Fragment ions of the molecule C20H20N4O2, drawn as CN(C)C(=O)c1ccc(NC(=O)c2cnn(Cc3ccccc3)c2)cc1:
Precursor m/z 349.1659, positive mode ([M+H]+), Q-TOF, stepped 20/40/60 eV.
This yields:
91.0547 999 C7H7+
349.1667 327 C20H21N4O2+
255.1498 77
185.0717 74 C11H9N2O+
214.0616 63 C11H8N3O2+
304.1082 53 C18H14N3O2+
72.0445 48 C3H6NO+
260.1182 32 C17H14N3+
210.0916 30
120.0448 27 C7H6NO+
